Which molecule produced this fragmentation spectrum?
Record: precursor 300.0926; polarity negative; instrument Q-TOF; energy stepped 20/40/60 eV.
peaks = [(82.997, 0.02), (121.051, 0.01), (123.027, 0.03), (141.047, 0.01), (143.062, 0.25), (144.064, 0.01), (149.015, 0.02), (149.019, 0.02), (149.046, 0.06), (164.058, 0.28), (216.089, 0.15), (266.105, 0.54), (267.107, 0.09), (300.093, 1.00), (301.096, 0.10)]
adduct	[M-H]-
formula	C14H15N5OS
smiles	Cn1ncc2c(=O)[nH]c(N3CCCC3c3cccs3)nc21
